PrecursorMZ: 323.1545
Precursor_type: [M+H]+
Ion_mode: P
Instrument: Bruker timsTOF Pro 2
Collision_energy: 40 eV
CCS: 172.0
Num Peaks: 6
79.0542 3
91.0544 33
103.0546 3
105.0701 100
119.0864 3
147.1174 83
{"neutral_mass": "322.1463", "candidate_formulas": "C13H27N2O3PS (-2.4 ppm), C15H22N4O2S (+2.7 ppm), C13H24FN2O4P (+4.5 ppm); 39 CHNOPSFCl formulas within 10 ppm", "formula": "C15H22N4O2S", "fragments": "147.1174 C11H15+; 105.0701 C8H9+; 91.0544 C7H7+", "name": "1-methyl-5-(1-{[4-(2-methylpropyl)phenyl]methanesulfonyl}ethyl)-1H-1,2,3,4-tetrazole", "smiles": "CC(C)Cc1ccc(CS(=O)(=O)C(C)c2nnnn2C)cc1"}
